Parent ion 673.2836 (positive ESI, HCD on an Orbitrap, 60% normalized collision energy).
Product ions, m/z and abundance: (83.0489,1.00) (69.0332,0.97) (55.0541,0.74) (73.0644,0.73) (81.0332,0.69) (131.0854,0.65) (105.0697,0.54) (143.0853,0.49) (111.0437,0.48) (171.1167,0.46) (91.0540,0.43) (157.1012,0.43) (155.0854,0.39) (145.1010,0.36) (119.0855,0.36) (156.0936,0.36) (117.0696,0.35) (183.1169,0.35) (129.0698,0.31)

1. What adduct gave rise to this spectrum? [M+Na]+
2. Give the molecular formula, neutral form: C33H46O13
3. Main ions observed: 143.0853 C11H11+; 131.0854 C10H11+; 105.0697 C8H9+; 83.0489 C5H7O+; 81.0332 C5H5O+; 73.0644 C4H9O+; 69.0332 C4H5O+; 55.0541 C4H7+
4. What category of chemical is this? Organic acids and derivatives > Carboxylic acids and derivatives > Pentacarboxylic acids and derivatives
5. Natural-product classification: Terpenoids > Diterpenoids
6. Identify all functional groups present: ester; epoxide
7. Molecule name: Clerodendrin b acetate
8. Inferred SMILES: CCC(C)(OC(C)=O)C(=O)OC1C(OC(C)=O)CC2C(C)(C3CC4C=COC4O3)C(C)CC(OC(C)=O)C2(COC(C)=O)C12CO2
9. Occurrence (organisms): Volkameria inermis
